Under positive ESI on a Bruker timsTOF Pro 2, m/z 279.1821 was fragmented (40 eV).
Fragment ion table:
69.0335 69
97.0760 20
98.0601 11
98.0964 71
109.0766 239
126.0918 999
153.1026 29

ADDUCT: [M+H]+
FORMULA: C14H22N4O2
SMILES: CCC(C(=O)NCCc1nccn1C)N1CCCC1=O
